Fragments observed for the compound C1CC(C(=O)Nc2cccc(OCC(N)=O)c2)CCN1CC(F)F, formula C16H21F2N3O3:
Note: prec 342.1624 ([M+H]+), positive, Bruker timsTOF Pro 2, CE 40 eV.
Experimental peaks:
92.031	30	C3H4F2N+
93.058	25
94.047	55	C3H6F2N+
107.073	22	C7H9N+
118.066	64	C8H8N+
120.063	120	C5H8F2N+
132.063	28	C6H8F2N+
138.072	52
146.078	43	C7H10F2N+
148.057	56	C6H8F2NO+
148.094	795	C7H12F2N+
158.078	288	C8H10F2N+
176.089	999	C8H12F2NO+
261.124	28	C14H17N2O3+
Collision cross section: 173.2
